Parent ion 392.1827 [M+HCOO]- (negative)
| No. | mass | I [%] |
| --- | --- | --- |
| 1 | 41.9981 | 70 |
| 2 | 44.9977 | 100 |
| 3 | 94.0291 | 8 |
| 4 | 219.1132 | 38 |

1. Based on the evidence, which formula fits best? C18H25N3O4
2. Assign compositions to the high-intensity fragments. 219.1132 C12H15N2O2-, 41.9981 CNO-
3. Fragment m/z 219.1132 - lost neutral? C7H11NO4
4. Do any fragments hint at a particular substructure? 41.9981 = cyanate
5. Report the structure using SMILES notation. NC(=O)C1(O)CCN(C(=O)c2ccnc(OC3CCCCC3)c2)CC1
6. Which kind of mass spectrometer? Orbitrap ID-X
7. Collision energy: 60% (normalized)
